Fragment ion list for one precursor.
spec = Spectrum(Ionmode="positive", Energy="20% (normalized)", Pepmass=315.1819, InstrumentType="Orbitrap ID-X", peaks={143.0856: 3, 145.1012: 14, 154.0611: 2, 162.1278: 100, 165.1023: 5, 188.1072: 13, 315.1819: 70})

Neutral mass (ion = [M+H]+): 315.1819 - 1.0073 = 314.1746 Da.
5 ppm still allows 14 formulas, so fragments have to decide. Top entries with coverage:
C8H24FN8O2P +0.8 ppm, 99%
C17H22N4O2 +1.1 ppm, 100%
C12H23ClN8 +3.8 ppm, 93%
Record: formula C17H22N4O2; mass accuracy +1.1 ppm; RDBE 9; chosen by fragment support.
Fragments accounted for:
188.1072 C12H14NO+, loss of C5H9N3O
162.1278 C11H16N+, loss of C6H7N3O2
145.1012 C11H13+, loss of C6H10N4O2
Parts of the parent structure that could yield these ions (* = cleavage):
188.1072 *C(=O)N1CCC(Cc2ccccc2)C1
162.1278 *N1CCC(Cc2ccccc2)C1
145.1012 *CCC(C*)Cc1ccccc1
Match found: C17H22N4O2 / COc1nn(C)cc1NC(=O)N1CCC(Cc2ccccc2)C1
